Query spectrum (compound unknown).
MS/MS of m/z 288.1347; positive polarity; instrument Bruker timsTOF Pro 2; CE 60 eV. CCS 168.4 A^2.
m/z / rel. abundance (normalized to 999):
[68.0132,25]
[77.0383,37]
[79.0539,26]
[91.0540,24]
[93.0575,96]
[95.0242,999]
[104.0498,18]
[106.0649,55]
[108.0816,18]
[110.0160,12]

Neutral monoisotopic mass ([M+H]+): 288.1347 - 1.0073 = 287.1274 Da
28 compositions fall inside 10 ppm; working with C15H17N3O3 (+1.5 ppm; RDBE 9).
Which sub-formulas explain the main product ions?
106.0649 C7H8N+, loss of C8H10N2O3
95.0242 C4H3N2O+, loss of C11H15NO2
93.0575 C6H7N+, loss of C9H11N2O3
77.0383 C6H5+, loss of C9H13N3O3; phenyl
Substructures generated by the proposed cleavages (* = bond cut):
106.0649 *Nc1ccc(C)c(*)c1
95.0242 *C(=O)c1cnn(*)c1
The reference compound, Cc1ccc(NC(=O)c2cnn(C(C)C)c2)cc1C(=O)O, has the formula C15H17N3O3.
